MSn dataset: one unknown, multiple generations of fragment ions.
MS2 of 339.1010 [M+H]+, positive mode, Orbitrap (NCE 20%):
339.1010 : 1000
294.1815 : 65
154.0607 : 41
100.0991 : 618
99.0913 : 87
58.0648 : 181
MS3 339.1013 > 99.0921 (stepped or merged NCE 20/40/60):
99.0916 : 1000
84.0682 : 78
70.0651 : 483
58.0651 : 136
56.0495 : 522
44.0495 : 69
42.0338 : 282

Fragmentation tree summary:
C15H19N2O5S+ -(C10H8O5S)-> C5H11N2+
Chemical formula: C15H18N2O5S
Please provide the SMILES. Cc1c(C(=O)O)oc2ccc(S(=O)(=O)N3CCN(C)CC3)cc12
Chemical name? 3-methyl-5-(4-methylpiperazin-1-yl)sulfonyl-1-benzofuran-2-carboxylic acid
